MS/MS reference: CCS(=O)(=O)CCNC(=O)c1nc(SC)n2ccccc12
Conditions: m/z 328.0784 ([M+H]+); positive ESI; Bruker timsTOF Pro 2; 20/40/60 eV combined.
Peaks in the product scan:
191.028 , 100
163.033 , 26
117.045 , 7
148.010 , 7
193.025 , 6
328.079 , 4
119.061 , 4
90.034 , 4
129.045 , 3
136.022 , 2
104.037 , 2
105.045 , 2
